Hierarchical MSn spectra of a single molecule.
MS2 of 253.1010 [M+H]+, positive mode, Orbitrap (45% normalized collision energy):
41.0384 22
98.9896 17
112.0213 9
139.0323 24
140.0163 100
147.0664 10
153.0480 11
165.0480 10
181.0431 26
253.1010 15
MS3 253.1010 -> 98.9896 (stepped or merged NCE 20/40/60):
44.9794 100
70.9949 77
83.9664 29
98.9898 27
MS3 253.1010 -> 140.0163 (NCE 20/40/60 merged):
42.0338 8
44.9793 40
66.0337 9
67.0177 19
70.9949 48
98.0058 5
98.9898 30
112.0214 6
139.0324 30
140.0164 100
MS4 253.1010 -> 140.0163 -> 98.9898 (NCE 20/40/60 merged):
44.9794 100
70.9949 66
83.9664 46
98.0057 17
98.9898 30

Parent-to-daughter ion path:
C12H17N2O2S+ -(C6H11NO)-> C6H6NOS+ -(C2H3N)-> C4H3OS+
Q: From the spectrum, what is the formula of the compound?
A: C12H16N2O2S
Q: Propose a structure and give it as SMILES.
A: Cc1nsc(C)c1C(=O)N(C1CC1)C1COC1
